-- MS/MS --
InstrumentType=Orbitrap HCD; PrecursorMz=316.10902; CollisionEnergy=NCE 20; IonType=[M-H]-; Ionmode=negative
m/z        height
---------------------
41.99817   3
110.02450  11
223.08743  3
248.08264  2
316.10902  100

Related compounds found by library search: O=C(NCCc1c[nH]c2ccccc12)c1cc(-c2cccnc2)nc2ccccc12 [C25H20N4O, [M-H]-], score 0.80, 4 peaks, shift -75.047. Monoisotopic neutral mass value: 317.1164. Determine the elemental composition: C19H15N3O2. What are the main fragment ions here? 110.02450 C5H4NO2-, 41.99817 CNO-. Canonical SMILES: O=C(NC(c1ccccc1)c1nc2ccccc2[nH]1)c1ccco1.
